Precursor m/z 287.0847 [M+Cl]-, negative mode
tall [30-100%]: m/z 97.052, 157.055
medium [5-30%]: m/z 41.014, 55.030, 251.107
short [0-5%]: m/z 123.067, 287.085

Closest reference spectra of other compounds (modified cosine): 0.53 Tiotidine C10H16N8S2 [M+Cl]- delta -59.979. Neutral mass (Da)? 252.1157. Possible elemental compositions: C8H18FN4O2P (+0.6 ppm), C10H16N6S (-1.7 ppm), C9H20N2O4S (+3.7 ppm), C12H17ClN4 (+4.5 ppm); 10 CHNOPSFCl formulas within 5 ppm. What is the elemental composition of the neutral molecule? C10H16N6S. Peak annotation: 157.055 C5H9N4S-, 97.052 C3H5N4-, 41.014 CHN2-. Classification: Azoles / Imidazoles. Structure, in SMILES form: CN=C(NC#N)NCCSCc1nc[nH]c1C. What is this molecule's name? cimetidine. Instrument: Orbitrap ID-X. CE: stepped or merged NCE 15/20/60.
